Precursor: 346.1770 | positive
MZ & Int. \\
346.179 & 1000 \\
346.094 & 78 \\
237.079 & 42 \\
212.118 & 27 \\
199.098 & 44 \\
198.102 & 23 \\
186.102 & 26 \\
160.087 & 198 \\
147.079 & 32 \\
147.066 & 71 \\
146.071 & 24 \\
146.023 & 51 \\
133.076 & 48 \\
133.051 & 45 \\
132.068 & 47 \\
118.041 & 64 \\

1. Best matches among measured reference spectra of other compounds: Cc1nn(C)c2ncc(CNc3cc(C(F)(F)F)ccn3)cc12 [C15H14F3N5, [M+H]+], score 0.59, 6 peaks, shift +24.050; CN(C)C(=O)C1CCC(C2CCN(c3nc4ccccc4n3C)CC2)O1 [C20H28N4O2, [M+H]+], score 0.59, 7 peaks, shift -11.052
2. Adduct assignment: [M+H]+
3. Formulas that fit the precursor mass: C15H24FN3O5 (-0.8 ppm), C18H29ClFNS (+1.1 ppm), C19H19N7 (-1.4 ppm), C9H28N7O3PS (-4.3 ppm); 26 CHNOPSFCl formulas within 5 ppm
4. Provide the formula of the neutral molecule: C19H19N7
5. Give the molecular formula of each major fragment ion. 160.087 C9H10N3+, 147.066 C7H7N4+, 133.076 C8H9N2+
6. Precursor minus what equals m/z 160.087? C10H10N4
7. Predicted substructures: nitrile; benzene ring; pyrrolidine; imidazole; pyrimidine
8. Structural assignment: Cn1c(N2CC3CN(c4nccc(C#N)n4)CC3C2)nc2ccccc21
9. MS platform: Orbitrap ID-X
10. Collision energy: stepped or merged NCE 20/60
